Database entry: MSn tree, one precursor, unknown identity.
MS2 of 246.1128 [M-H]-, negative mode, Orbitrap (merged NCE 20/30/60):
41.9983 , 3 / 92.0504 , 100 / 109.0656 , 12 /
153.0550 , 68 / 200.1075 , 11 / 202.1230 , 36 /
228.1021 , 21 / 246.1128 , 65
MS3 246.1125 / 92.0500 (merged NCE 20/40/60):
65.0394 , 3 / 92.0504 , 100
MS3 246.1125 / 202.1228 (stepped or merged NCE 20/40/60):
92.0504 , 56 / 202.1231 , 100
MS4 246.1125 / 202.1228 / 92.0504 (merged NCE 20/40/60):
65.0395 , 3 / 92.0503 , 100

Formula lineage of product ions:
C14H16NO3-, minus C8H10O3 gives C6H6N-
C14H16NO3-, minus CO2 gives C13H16NO-, minus C7H10O gives C6H6N-
FORMULA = C14H17NO3
SMILES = O=C(O)C1CCCCC1C(=O)Nc1ccccc1
